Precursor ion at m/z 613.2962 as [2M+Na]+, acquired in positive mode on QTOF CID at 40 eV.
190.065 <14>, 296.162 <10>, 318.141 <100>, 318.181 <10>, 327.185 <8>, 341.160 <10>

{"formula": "C14H21N3O4", "rdbe": "6", "smiles": "CC(C)(C)c1noc(CCC(=O)N2CCC(C(=O)O)C2)n1"}
